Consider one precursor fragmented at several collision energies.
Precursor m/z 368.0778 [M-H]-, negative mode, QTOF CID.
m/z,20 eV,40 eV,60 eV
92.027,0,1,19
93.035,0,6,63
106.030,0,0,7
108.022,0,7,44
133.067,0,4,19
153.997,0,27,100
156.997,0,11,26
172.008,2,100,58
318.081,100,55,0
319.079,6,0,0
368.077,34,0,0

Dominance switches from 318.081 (C16H16NO4S-) to 153.997 (C6H4NO2S-) across the collision energy range.
Formula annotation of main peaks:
318.081 C16H16NO4S-, 172.008 C6H6NO3S-, 156.997 C6H5O3S-, 153.997 C6H4NO2S-, 93.035 C6H5O-, 92.027 C6H4O-
Determine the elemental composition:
C17H17F2NO4S
Which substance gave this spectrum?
2-(difluoromethoxy)-N-[(3,4-dihydro-2H-1-benzopyran-4-yl)methyl]benzene-1-sulfonamide
Deduced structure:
O=S(=O)(NCC1CCOc2ccccc21)c1ccccc1OC(F)F
